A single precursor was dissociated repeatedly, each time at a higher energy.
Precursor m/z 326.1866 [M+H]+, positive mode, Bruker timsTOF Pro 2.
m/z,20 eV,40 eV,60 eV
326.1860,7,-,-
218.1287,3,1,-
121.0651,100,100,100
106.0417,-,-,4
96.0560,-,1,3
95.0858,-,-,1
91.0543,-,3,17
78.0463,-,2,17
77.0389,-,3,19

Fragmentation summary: 121.0651 C8H9O+; 91.0543 C7H7+; 78.0463 C6H6+; 77.0389 C6H5+
Give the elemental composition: C19H23N3O2
Output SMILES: COc1ccc(Cn2nccc2NC(=O)C2CC3CCC2C3)cc1
Identified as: N-{1-[(4-methoxyphenyl)methyl]-1H-pyrazol-5-yl}bicyclo[2.2.1]heptane-2-carboxamide
